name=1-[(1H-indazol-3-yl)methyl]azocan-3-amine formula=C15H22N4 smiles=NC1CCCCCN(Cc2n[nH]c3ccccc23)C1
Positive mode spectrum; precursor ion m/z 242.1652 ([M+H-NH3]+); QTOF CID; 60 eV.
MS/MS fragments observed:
77.0387	100	C6H5+
78.0341	2
102.0467	3
103.0545	4
104.0499	53
131.0607	50	C8H7N2+
